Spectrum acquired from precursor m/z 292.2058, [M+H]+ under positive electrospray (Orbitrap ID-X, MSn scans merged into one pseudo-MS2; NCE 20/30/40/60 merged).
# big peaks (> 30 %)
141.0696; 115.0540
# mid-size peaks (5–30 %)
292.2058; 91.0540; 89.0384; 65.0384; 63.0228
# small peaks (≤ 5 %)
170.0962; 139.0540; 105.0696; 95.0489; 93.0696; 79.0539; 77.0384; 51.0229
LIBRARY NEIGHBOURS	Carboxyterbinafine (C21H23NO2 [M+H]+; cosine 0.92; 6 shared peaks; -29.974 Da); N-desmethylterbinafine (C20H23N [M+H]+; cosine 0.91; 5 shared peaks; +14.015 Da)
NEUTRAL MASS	291.1987
CANDIDATE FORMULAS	C21H25N (-0.6 ppm), C11H23F2N7 (+0.8 ppm), C13H29N3O2S (+1.6 ppm), C18H26FNO (-4.5 ppm)
FORMULA	C21H25N
FRAGMENTS	141.0696 C11H9+; 115.0540 C9H7+; 91.0540 C7H7+; 89.0384 C7H5+; 65.0384 C5H5+
DIAGNOSTIC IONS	91.0540 = benzyl/tropylium; 77.0384 = phenyl
RDBE	10
CLASS	Naphthalenes
NAME	terbinafine
SMILES	CN(CC=CC#CC(C)(C)C)Cc1cccc2ccccc12
